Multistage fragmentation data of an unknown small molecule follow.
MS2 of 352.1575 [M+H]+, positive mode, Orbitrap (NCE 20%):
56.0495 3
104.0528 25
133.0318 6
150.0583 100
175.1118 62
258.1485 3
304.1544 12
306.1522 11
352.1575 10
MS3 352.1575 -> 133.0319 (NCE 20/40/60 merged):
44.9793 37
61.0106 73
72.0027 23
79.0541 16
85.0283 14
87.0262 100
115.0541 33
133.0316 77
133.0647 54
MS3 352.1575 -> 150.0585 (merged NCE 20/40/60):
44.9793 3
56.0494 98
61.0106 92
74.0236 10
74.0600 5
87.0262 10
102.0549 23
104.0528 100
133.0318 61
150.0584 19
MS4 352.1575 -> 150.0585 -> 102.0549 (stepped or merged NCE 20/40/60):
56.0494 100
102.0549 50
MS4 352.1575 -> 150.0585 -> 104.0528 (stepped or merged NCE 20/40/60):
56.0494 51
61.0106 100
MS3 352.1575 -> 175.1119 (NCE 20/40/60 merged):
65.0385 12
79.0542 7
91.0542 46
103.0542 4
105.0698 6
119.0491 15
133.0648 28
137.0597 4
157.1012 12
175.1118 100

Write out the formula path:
C18H26NO4S+ -(C13H17NO2)-> C5H9O2S+
C18H26NO4S+ -(C13H14O2)-> C5H12NO2S+ -(CH4S)-> C4H8NO2+
C18H26NO4S+ -(C13H14O2)-> C5H12NO2S+ -(CH2O2)-> C4H10NS+
C18H26NO4S+ -(C6H11NO3S)-> C12H15O+
FORMULA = C18H25NO4S
SMILES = CSCCC(NC(=O)Cc1ccc2c(c1)CCC(C)(C)O2)C(=O)O
